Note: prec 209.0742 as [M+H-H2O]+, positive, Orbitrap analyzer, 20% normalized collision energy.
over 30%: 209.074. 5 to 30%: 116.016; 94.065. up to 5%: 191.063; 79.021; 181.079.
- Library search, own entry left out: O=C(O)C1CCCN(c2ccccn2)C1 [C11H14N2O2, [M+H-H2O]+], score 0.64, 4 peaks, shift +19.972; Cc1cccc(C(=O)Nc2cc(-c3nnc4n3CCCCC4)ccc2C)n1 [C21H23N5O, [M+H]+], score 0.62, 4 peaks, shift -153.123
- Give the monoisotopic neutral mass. 226.0776
- Which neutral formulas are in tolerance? C10H14N2O2S (-0.5 ppm), C9H16ClFO3 (+1.3 ppm), C5H15ClN6S (+3.3 ppm), C18H10 (-3.4 ppm), C7H12F2N2O4 (+4.3 ppm); 8 CHNOPSFCl formulas within 5 ppm
- Candidate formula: C10H14N2O2S
- Give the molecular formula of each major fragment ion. 191.063 C10H11N2S+, 94.065 C6H8N+
- What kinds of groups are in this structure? carboxylic acid; piperidine; thiazole
- Structure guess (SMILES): Cc1csc(N2CCCC(C(=O)O)C2)n1
